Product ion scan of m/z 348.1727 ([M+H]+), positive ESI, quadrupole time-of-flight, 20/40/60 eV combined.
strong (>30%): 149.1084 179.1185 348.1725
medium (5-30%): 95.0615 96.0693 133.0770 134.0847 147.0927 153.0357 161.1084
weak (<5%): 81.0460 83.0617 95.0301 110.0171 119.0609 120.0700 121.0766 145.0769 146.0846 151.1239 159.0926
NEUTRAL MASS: 347.1645
PRECURSOR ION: C18H23FN3O3+
FORMULA: C18H22FN3O3
RDBE: 9
SMILES: c1cn(C)c(C(NC(=O)c2ccc(OC)cc2F)C2CCOCC2)n1
NAME: 2-fluoro-4-methoxy-N-[(1-methyl-1H-imidazol-2-yl)(oxan-4-yl)methyl]benzamide
